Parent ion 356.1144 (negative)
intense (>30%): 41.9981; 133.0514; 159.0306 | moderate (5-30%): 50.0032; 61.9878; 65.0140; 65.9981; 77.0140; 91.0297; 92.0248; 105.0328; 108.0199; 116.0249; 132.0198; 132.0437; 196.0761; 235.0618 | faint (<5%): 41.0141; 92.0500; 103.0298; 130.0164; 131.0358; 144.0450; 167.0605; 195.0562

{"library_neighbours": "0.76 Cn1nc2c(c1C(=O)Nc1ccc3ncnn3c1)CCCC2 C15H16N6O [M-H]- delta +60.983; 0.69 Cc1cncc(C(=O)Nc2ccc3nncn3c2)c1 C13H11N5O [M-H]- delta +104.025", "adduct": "[M-H]-", "candidate_formulas": "C15H23F4NS2 (+2.4 ppm), C20H15N5O2 (-2.5 ppm), C11H17FN9O2P (-2.8 ppm), C13H20FN7S2 (+3.1 ppm), C14H19F4NO5 (+4.9 ppm); 34 CHNOPSFCl formulas within 5 ppm", "formula": "C20H15N5O2", "smiles": "O=C(Nc1ccccc1)c1cccc(C(=O)Nc2ccc3nncn3c2)c1", "instrument": "Orbitrap ID-X", "collision_energy": "NCE 60"}
